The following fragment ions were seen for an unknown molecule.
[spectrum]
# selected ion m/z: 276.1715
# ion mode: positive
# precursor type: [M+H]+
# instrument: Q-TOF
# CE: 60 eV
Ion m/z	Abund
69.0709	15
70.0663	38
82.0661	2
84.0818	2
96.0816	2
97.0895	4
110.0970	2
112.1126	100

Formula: C15H21N3O2
Smiles: Cc1cc(-c2noc(CN3CCC(C)CC3)n2)c(C)o1
